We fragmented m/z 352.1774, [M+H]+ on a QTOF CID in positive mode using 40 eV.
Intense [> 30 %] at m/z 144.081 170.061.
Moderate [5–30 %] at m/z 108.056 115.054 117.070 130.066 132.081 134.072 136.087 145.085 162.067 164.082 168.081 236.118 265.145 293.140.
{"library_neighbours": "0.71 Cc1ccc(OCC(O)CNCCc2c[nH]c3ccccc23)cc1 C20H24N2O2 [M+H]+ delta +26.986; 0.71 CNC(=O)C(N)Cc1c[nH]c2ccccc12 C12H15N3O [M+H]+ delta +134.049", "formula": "C19H21N5O2", "fragments": "293.140 C17H17N4O+, 265.145 C16H17N4+, 170.061 C11H8NO+, 162.067 C8H8N3O+, 144.081 C10H10N+, 134.072 C7H8N3+, 132.081 C9H10N+, 130.066 C9H8N+", "smiles": "CNC(=O)C1Cc2ccccc2CN1Cc1cc(-c2cnn(C)c2)no1"}
